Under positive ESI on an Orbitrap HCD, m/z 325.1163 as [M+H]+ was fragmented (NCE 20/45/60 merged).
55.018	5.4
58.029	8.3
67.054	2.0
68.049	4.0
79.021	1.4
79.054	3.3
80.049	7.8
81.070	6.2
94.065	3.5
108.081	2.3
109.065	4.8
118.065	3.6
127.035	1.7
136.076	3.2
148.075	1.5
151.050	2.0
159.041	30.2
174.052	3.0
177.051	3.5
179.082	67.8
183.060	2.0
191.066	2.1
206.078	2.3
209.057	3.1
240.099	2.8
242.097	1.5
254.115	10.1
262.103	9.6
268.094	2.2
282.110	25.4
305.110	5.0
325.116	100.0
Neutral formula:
C16H15F3N2O2
So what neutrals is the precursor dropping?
CHNO (isocyanic acid) to 282.110
SMILES:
CN1C(=O)NC(c2cccc(C(F)(F)F)c2)C2=C1CCCC2=O
Substance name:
1-methyl-4-[3-(trifluoromethyl)phenyl]-4,6,7,8-tetrahydroquinazoline-2,5(1H,3H)-dione
